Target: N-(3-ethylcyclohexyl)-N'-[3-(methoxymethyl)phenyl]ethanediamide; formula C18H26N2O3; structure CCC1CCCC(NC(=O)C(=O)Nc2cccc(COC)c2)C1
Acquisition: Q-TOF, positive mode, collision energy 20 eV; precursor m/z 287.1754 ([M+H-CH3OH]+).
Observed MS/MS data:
mz           INTENSITY
-------------------------
109.101      999
177.066      531
126.128      298
132.045      289
287.175      195
67.054       136
179.082      114
108.081      73
134.061      61
69.070       49
152.107      40
111.117      35
81.070       24
Collision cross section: 173.4
